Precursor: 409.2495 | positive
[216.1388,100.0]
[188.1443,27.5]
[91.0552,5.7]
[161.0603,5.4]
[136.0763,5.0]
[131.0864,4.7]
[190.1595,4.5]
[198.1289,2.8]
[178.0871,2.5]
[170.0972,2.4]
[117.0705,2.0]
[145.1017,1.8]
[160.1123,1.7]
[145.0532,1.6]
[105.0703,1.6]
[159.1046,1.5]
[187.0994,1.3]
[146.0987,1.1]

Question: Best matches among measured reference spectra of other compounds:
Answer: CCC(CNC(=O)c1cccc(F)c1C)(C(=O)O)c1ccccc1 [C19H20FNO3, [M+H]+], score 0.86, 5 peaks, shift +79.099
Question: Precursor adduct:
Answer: [M+H]+
Question: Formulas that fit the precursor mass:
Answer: C25H32N2O3 (+2.3 ppm), C21H36F3O2P (+4.2 ppm), C18H37FN4OS2 (+7.2 ppm), C17H33FN4O6 (+9.3 ppm); 55 CHNOPSFCl formulas within 10 ppm
Question: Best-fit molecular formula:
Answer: C25H32N2O3
Question: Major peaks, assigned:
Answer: 216.1388 C14H18NO+, 188.1443 C13H18N+, 91.0552 C7H7+
Question: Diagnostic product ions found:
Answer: 91.0552 = benzyl/tropylium
Question: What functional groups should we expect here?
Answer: amide, methoxy, benzene ring, pyrrolidine
Question: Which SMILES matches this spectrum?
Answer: CCC(c1ccccc1)C1CCCN1C(=O)CC(NC(C)=O)c1ccc(OC)cc1
Question: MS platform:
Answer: Bruker timsTOF Pro 2
Question: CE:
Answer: 40 eV
Question: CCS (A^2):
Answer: 200.3
